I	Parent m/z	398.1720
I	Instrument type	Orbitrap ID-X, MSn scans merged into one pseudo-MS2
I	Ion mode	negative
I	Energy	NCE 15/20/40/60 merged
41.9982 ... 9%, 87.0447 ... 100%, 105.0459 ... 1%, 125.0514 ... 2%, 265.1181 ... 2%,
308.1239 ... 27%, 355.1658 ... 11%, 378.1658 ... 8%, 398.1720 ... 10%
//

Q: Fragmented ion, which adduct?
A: [M-H]-
Q: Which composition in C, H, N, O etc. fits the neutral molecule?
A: C18H26FN3O6
Q: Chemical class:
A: Pyrimidine 2-deoxyribonucleosides
Q: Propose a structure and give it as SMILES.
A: CC(C)C(=O)OCC1OC(n2ccc(N)nc2=O)C(C)(F)C1OC(=O)C(C)C
Q: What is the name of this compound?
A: Mericitabine
